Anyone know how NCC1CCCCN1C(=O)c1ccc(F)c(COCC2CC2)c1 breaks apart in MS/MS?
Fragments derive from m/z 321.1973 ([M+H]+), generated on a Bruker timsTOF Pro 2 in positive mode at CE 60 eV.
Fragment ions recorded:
(79.054,0.021),
(83.030,0.193),
(89.039,0.024),
(98.097,0.036),
(107.030,0.079),
(108.038,0.027),
(109.045,1.000),
(137.040,0.568),
(153.036,0.067),
(233.122,0.024)
CCS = 187.6
